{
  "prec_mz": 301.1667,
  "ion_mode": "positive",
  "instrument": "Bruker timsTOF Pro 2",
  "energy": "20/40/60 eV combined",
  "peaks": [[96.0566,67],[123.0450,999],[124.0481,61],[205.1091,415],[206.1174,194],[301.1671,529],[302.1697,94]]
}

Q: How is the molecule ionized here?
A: [M+H]+
Q: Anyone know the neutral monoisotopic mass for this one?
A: 300.1586
Q: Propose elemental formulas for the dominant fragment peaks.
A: 206.1174 C12H16NO2+, 205.1091 C10H13N4O+, 123.0450 C7H7O2+, 96.0566 C4H6N3+
Q: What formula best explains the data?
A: C16H20N4O2
Q: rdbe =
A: 9
Q: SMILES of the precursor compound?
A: CCc1ccc(C(=O)N2CCC(Nc3cccnn3)CC2)o1
